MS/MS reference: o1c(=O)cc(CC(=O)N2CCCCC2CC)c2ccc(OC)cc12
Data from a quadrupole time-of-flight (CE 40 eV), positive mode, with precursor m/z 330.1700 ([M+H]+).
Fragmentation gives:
69.070   7 C5H9+
84.081   13 C5H10N+
95.086   13 C7H11+
97.102   14 C7H13+
112.113   46 C7H14N+
140.108   100 C8H14NO+
191.070   10 C11H11O3+
217.050   19 C12H9O4+
Ion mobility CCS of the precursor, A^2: 181.8
